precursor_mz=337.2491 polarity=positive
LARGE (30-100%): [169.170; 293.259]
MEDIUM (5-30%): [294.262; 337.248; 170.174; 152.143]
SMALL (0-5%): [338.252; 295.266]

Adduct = [M+H]+
Candidate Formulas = C12H32N8OS (-0.5 ppm), C19H32N2O3 (+1.6 ppm), C18H37ClO3 (-3.9 ppm), C19H32F4 (-6.5 ppm), C17H31F3N2O (+8.8 ppm); 16 CHNOPSFCl formulas within 10 ppm
Formula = C19H32N2O3
Groups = carboxylic acid; amide; tertiary amine; piperidine
Name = 1-({[1-(cyclopropylmethyl)piperidin-4-yl]methyl}carbamoyl)cycloheptane-1-carboxylic acid
Smiles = C(C1CC1)N1CCC(CNC(=O)C2(C(=O)O)CCCCCC2)CC1
Instrument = Bruker timsTOF Pro 2
Collision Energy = 20 eV
Ccs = 181.5
